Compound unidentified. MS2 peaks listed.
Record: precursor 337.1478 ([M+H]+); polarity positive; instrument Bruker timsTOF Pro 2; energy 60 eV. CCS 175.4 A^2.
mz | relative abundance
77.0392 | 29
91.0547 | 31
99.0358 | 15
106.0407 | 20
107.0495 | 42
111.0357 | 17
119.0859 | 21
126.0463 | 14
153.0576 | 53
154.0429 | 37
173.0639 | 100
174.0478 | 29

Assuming [M+H]+, what neutral mass results? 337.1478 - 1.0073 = 336.1405 Da.
Even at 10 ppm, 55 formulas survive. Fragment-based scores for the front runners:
C13H19F3N4O3 -1.2 ppm, 100%
C16H18F2N4O2 +2.2 ppm, 100%
C11H19ClF2N8 +4.8 ppm, 100%
C19H17FN4O +5.6 ppm, 100%
C9H15F3N10O +6.8 ppm, 100%
Peak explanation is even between C16H18F2N4O2 and C13H19F3N4O3. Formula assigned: C16H18F2N4O2 (+2.2 ppm, RDBE 9).
Candidate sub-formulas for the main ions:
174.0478 C6H6F2N3O+, loss of C10H13NO
173.0639 C6H7F2N4+, loss of C10H12O2
153.0576 C6H6FN4+, loss of C10H13FO2
107.0495 C7H7O+, loss of C9H12F2N4O
91.0547 C7H7+, loss of C9H12F2N4O2; benzyl/tropylium
Top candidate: N-[1-(2,2-difluoroethyl)-1H-pyrazol-3-yl]-3-methyl-2,3,4,5-tetrahydro-1,4-benzoxazepine-4-carboxamide, C16H18F2N4O2, SMILES CC1COc2ccccc2CN1C(=O)Nc1ccn(CC(F)F)n1
